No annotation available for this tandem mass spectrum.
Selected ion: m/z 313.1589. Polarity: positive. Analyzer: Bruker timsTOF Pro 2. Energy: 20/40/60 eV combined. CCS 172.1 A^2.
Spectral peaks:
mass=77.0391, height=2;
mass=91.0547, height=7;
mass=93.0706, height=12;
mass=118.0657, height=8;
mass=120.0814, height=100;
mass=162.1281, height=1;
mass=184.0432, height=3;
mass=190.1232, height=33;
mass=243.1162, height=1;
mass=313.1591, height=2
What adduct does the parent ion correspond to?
[M+H]+
Write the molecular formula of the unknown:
C15H24N2O3S
Putative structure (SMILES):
CC(C)NS(=O)(=O)Cc1ccccc1CNC(=O)C(C)C
